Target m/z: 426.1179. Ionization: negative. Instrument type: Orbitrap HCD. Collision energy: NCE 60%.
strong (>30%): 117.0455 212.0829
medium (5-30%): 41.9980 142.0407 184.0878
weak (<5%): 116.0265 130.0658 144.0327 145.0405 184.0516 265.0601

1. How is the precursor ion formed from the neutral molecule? [M-H]-
2. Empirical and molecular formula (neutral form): C21H16F3N5O2
3. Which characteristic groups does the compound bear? amide, benzene ring, pyrrolidine, pyrazole, trifluoromethyl
4. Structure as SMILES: O=C(c1n[nH]c2ccccc12)N1CCCC1c1nc(-c2cccc(C(F)(F)F)c2)no1
5. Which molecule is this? 3-(2-{3-[3-(TRIFLUOROMETHYL)PHENYL]-1,2,4-OXADIAZOL-5-YL}PYRROLIDINE-1-CARBONYL)-1H-INDAZOLE
